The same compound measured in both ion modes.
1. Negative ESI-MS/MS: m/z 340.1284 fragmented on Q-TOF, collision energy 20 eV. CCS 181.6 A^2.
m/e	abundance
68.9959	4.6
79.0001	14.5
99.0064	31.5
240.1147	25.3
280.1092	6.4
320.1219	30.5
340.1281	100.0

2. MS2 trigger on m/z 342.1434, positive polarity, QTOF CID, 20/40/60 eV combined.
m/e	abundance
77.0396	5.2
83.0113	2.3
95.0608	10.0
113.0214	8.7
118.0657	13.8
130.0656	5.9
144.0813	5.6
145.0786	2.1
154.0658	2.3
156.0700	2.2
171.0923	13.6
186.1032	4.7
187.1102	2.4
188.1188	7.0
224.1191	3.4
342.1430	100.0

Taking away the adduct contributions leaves 341.1357 from 340.1284 as [M-H]-, 341.1361 from 342.1434 as [M+H]+.
1. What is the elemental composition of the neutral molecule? C16H18F3N3O2
2. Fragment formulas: from the [M+H]+ precursor, 188.1188 C11H14N3+, 113.0214 C3H4F3O+, 95.0608 C5H7N2+, 77.0396 C3H6FO+
3. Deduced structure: Cc1nn(-c2ccccc2)c(C)c1NC(=O)CCOCC(F)(F)F
